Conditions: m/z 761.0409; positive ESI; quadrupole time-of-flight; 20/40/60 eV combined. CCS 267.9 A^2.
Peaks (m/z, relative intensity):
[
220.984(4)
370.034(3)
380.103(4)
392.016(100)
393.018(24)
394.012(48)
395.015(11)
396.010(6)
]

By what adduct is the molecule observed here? [2M+Na]+. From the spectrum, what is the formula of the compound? C16H16ClNO3S2.
